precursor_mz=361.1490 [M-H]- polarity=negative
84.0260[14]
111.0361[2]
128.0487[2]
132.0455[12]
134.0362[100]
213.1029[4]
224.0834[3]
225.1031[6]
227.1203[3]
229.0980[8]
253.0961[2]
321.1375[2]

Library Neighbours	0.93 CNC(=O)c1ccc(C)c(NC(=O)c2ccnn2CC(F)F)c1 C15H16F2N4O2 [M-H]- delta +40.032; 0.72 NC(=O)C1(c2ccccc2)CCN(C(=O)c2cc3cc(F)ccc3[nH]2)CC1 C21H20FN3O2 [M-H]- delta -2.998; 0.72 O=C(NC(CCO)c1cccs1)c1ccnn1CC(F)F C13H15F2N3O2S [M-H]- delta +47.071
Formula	C18H20F2N4O2
Fragments	229.0980 C13H13N2O2-; 134.0362 C6H4N3O-; 132.0455 C8H6NO-
Rdbe	10
Groups	amide; benzene ring; pyrazole
Name	N-{5-[(cyclopropylmethyl)carbamoyl]-2-methylphenyl}-1-(2,2-difluoroethyl)-1H-pyrazole-5-carboxamide
Smiles	Cc1ccc(C(=O)NCC2CC2)cc1NC(=O)c1ccnn1CC(F)F
Instrument	Bruker timsTOF Pro 2
Collision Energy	40 eV
Ccs	188.6
